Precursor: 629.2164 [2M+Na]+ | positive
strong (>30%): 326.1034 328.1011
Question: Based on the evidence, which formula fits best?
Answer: C16H18ClN3O
Question: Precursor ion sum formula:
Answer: C32H36Cl2N6NaO2+
Question: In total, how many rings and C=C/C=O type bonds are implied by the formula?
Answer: 9
Question: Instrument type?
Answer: Bruker timsTOF Pro 2
Question: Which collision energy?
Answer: 20/40/60 eV combined
Question: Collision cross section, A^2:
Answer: 242.1
